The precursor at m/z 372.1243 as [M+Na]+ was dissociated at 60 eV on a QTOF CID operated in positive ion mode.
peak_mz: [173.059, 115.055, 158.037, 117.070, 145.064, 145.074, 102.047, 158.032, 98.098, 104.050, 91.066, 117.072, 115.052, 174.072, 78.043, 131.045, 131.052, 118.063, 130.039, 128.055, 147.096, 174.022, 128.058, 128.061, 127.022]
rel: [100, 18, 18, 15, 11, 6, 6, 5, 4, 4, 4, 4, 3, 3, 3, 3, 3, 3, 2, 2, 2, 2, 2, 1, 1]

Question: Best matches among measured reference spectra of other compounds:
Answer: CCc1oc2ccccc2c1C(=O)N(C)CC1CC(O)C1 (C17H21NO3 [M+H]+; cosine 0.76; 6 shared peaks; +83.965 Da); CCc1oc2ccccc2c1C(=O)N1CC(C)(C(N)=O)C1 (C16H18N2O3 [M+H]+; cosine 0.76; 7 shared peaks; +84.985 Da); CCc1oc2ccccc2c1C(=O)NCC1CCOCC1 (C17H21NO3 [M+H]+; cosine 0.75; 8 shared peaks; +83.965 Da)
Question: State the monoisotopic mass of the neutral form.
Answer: 349.1348
Question: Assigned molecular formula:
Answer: C18H23NO4S
Question: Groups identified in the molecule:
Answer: amide, sulfone, benzene ring, furan
Question: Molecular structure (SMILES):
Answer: CCc1oc2ccccc2c1C(=O)N(C)C1CCCC1S(C)(=O)=O
